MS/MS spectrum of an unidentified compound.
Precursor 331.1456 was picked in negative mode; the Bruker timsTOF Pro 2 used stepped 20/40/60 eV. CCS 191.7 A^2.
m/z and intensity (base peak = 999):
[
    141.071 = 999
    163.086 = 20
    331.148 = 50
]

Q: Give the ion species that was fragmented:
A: [M-H]-
Q: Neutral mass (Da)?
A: 332.1525
Q: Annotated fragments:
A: 141.071 C11H9-
Q: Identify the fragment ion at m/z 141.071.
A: C11H9-
Q: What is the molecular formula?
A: C21H20N2O2
Q: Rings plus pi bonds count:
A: 13
Q: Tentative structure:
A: CN(C)C(=O)c1ccc(NC(=O)Cc2cccc3ccccc23)cc1
